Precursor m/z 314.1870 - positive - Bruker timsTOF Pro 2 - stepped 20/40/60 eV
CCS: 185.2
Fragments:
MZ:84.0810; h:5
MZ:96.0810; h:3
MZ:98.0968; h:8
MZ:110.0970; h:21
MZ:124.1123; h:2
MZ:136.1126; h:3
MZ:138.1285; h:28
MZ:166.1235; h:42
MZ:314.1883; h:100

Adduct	[M+H]+
Formula	C18H23N3O2
Smiles	COc1ccccc1-c1noc(C2CCC3CC(C)CN3C2)n1
